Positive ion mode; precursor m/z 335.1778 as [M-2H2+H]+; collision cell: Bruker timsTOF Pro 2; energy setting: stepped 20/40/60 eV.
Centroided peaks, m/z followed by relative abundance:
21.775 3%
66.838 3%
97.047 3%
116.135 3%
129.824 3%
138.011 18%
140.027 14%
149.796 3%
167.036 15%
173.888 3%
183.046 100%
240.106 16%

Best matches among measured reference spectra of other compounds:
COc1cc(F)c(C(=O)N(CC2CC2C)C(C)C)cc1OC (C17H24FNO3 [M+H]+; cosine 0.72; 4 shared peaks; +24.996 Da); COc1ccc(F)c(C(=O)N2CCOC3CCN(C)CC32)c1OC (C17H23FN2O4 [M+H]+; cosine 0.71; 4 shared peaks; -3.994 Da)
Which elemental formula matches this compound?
C18H27FN2O3
What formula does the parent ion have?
C18H24FN2O3+
Formula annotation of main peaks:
183.046 C9H8FO3+; 140.027 C7H5FO2+; 138.011 C7H3FO2+
How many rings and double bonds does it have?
6
What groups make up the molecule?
amide, methoxy, tertiary amine, benzene ring, aryl fluoride
Structure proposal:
COc1ccc(F)c(C(=O)NC(C)CN2CCCCCC2)c1OC
